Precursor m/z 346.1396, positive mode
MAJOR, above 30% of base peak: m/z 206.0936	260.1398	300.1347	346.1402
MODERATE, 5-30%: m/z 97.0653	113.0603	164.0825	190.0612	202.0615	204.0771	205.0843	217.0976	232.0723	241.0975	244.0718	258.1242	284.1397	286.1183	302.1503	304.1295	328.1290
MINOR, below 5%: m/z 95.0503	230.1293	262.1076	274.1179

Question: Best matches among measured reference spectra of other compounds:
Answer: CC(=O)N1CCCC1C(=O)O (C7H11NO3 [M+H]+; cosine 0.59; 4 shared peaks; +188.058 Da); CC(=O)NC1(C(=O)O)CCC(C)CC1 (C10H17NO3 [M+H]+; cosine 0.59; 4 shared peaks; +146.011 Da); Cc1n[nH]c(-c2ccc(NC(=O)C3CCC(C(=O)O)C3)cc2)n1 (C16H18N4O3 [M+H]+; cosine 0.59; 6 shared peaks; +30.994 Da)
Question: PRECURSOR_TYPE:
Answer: [M+H]+
Question: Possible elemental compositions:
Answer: C17H19N3O5 (-0.4 ppm), C12H19F4N3O4 (+3.3 ppm), C14H26ClF2NO2S (-5.1 ppm), C13H25ClFNO6 (-9.0 ppm); 65 CHNOPSFCl formulas within 10 ppm
Question: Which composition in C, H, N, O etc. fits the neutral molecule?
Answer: C17H19N3O5
Question: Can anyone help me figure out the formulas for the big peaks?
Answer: 300.1347 C16H18N3O3+, 260.1398 C14H18N3O2+, 206.0936 C10H12N3O2+
Question: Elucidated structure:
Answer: Cc1nc(COc2ccc(NC(=O)C3(C(=O)O)CC3(C)C)cc2)no1
Question: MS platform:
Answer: Bruker timsTOF Pro 2
Question: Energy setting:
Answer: 20 eV
Question: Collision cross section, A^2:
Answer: 189.9
